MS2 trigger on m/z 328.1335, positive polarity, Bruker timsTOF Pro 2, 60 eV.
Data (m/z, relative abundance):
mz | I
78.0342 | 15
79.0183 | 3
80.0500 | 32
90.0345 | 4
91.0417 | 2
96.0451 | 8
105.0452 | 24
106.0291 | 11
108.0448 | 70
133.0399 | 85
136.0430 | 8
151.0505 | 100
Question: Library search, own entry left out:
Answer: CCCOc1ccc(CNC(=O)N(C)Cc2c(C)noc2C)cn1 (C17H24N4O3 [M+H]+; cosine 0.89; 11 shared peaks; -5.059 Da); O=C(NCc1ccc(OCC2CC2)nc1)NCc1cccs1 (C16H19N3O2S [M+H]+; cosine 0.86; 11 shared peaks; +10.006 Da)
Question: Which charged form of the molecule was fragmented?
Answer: [M+H]+
Question: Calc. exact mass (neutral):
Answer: 327.1253
Question: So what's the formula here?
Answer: C14H21N3O4S
Question: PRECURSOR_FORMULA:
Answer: C14H22N3O4S+
Question: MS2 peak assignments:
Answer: 151.0505 C7H7N2O2+; 133.0399 C7H5N2O+; 108.0448 C6H6NO+
Question: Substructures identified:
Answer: sulfone, urea, pyridine
Question: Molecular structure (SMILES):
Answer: CC(C)Oc1ccc(CNC(=O)N2CCS(=O)(=O)CC2)cn1
Question: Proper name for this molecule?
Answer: 1,1-dioxo-N-{[6-(propan-2-yloxy)pyridin-3-yl]methyl}-1lambda6-thiomorpholine-4-carboxamide
